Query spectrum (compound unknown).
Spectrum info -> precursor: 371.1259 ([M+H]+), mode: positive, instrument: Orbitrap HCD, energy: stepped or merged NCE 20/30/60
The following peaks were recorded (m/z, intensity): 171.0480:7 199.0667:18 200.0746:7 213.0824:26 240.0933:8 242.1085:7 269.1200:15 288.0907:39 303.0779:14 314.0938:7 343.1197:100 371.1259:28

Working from [M+H]+: M = 371.1259 - 1.0073 = 370.1186 Da.
How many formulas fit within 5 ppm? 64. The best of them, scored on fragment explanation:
C15H17F3N6S -0.3 ppm, 94%
C10H23N6O5PS -0.5 ppm, 94%
C17H15FN6O3 -0.9 ppm, 94%
C11H23ClN6O4S -1.0 ppm, 94%
C17H15FN6O3 and C15H17F3N6S explain the fragments about equally well. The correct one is C17H15FN6O3 (-0.9 ppm, RDBE 13).
Reading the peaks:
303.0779 C16H8FN6+, loss of CH8O3
213.0824 C13H10FN2+, loss of C4H6N4O3
200.0746 C12H9FN2+, loss of C5H7N4O3
199.0667 C12H8FN2+, loss of C5H8N4O3
171.0480 C11H6FN+, loss of C6H10N5O3
Which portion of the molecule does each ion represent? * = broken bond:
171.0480 *c1ccc(-c2ccc(*)nc2)c(F)c1
Pretty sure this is Tedizolid, C17H15FN6O3, SMILES Cn1nnc(-c2ccc(-c3ccc(N4CC(CO)OC4=O)cc3F)cn2)n1.
Some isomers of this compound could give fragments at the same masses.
